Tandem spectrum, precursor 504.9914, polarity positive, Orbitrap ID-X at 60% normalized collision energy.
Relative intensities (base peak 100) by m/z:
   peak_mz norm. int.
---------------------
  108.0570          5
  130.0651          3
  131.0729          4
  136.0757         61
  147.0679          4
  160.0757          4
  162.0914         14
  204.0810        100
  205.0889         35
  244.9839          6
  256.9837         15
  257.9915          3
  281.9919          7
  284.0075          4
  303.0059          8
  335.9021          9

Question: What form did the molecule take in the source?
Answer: [M+H]+
Question: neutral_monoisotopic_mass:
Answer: 503.9848
Question: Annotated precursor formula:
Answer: C22H20Br2FN2O+
Question: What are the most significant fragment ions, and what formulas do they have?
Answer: 335.9021 C13H8Br2N+; 303.0059 C15H11BrFN+; 284.0075 C15H11BrN+; 256.9837 C13H8BrN+; 244.9839 C12H8BrN+; 162.0914 C10H12NO+; 136.0757 C8H10NO+; 108.0570 C7H8O+
Question: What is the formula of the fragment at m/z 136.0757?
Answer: C8H10NO+
Question: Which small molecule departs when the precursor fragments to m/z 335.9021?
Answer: C9H12FNO
Question: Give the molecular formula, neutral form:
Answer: C22H19Br2FN2O
Question: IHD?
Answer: 13
Question: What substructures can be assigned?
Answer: methoxy; aniline nitrogen; benzene ring; indole; aryl bromide
Question: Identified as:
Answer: P7C3-A20
Question: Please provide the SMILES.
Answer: c1(NCC(F)Cn2c3ccc(Br)cc3c3cc(Br)ccc32)cccc(OC)c1
